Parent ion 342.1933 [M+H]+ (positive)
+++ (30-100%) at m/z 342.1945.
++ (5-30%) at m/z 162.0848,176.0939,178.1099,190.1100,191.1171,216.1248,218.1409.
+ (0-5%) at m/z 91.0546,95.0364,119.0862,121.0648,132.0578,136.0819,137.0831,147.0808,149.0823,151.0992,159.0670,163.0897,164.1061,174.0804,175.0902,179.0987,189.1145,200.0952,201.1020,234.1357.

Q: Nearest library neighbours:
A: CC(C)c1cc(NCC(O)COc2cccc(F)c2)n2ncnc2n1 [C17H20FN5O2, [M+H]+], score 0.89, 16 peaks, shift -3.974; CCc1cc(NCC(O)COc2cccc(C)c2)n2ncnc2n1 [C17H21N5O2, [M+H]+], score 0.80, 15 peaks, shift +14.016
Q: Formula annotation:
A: C18H23N5O2
Q: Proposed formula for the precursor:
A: C18H24N5O2+
Q: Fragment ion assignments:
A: 218.1409 C11H16N5+, 216.1248 C11H14N5+, 190.1100 C9H12N5+, 178.1099 C8H12N5+, 176.0939 C8H10N5+, 149.0823 C7H9N4+, 91.0546 C7H7+
Q: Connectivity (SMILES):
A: OC(CNc1cc(C(C)C)nc2ncnn12)COc1cccc(C)c1
Q: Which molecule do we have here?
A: 1-(3-methylphenoxy)-3-{[5-(propan-2-yl)-[1,2,4]triazolo[1,5-a]pyrimidin-7-yl]amino}propan-2-ol
Q: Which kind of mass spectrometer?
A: Bruker timsTOF Pro 2
Q: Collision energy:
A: 20/40/60 eV combined
Q: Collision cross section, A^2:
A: 183.5
